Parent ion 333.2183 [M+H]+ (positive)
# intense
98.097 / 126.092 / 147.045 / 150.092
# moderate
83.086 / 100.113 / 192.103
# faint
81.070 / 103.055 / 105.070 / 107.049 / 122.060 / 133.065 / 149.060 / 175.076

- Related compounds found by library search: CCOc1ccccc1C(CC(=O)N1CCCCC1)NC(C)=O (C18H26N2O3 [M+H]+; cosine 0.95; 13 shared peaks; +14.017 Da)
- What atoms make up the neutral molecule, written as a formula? C19H28N2O3
- Calculated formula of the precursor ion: C19H29N2O3+
- Which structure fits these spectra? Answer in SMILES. CCOc1ccccc1C(CC(=O)N1CCCCC1C)NC(C)=O
- Instrument: Bruker timsTOF Pro 2
- Collision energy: 40 eV
- Collision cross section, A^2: 180.9
